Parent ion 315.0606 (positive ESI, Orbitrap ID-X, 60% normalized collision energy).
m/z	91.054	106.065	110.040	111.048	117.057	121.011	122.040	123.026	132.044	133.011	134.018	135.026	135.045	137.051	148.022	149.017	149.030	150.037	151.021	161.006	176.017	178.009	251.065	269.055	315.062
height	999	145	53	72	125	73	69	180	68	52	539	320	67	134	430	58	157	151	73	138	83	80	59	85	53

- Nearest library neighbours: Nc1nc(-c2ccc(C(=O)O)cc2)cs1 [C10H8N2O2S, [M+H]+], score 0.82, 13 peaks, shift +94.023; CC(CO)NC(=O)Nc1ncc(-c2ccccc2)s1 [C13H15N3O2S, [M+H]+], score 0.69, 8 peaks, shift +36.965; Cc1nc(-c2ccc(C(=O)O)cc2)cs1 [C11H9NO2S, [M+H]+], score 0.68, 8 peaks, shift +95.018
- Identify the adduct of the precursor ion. [M+H]+
- Which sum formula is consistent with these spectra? C16H11FN2O2S
- Which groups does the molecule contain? carboxylic acid; aniline nitrogen; benzene ring; thiazole; aryl fluoride
- Give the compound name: NF-kappaBeta activator 1
- Resolved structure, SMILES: O=C(O)c1cccc(-c2csc(Nc3ccccc3F)n2)c1
